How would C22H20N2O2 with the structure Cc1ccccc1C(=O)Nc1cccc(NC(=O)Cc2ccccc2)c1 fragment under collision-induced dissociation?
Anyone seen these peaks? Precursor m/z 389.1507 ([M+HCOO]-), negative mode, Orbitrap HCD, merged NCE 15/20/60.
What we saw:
strong (>30%): 343.145 [C22H19N2O2-]
medium (5-30%): 44.998 91.055 [C7H7-] 133.040 [C7H5N2O-] 225.102 [C14H13N2O-] 251.082 [C15H11N2O2-]
weak (<5%): 41.998 [CNO-] 117.034 [C8H5O-] 159.019 [C8H3N2O2-]
